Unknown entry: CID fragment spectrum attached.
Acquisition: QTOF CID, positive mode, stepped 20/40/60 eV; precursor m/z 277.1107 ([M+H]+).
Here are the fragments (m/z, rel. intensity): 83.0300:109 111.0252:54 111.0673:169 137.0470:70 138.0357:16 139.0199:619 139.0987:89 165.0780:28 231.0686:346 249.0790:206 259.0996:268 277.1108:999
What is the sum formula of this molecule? C13H13FN4O2. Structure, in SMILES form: O=C(Nc1n[nH]c(C2CCC2)n1)c1ccc(O)cc1F.
